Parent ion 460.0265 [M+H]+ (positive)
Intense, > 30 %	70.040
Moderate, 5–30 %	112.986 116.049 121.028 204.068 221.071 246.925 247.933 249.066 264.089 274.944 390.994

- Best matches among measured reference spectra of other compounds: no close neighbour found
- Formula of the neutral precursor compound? C18H14IN5O2
- Canonical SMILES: COc1cc(C=Nn2cnnc2)cc(I)c1OCc1ccccc1C#N
- Which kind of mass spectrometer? Orbitrap ID-X
- Collision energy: NCE 20/30/60 merged
